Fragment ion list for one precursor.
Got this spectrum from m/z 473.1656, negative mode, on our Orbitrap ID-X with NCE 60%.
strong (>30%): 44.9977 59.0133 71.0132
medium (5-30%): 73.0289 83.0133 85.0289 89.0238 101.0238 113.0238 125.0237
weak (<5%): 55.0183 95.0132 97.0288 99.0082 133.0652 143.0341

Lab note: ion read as [M+HCOO]-, so M = 473.1656 - 44.9982 = 428.1674 Da.
90 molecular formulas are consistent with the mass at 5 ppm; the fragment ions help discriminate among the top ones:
C14H29N4O9P +0.4 ppm, 100%
C17H20N10O4 +1.2 ppm, 100%
C20H28O10 -2.0 ppm, 100%
Parsimony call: C20H28O10 (-2.0 ppm, RDBE 7) beats C17H20N10O4, which covers the fragments equally but needs more heteroatom kinds.
The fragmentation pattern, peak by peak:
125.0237 C6H5O3-, loss of C15H24O9
113.0238 C5H5O3-, loss of C16H24O9; hexuronic-acid or hexose ring fragment
101.0238 C4H5O3-, loss of C17H24O9
89.0238 C3H5O3-, loss of C18H24O9
85.0289 C4H5O2-, loss of C17H24O10
73.0289 C3H5O2-, loss of C18H24O10
71.0132 C3H3O2-, loss of C18H26O10
59.0133 C2H3O2-, loss of C19H26O10; acetate or sugar cross-ring ion
44.9977 CHO2-, loss of C20H28O10
Likely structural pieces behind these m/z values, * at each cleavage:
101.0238 *C1OC(*)C(O)C1O
73.0289 *C(O)C(*)CO
71.0132 *C(O)C(*)CO
Biosynthetic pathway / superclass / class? Shikimates and Phenylpropanoids; Phenylpropanoids (C6-C3)
It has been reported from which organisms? Rhodiola rosea, Rhodiola sachalinensis, Rhodiola crenulata and 2 more
This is Rosarin (C20H28O10): OCC1OC(OCC2OC(OCC=Cc3ccccc3)C(O)C(O)C2O)C(O)C1O
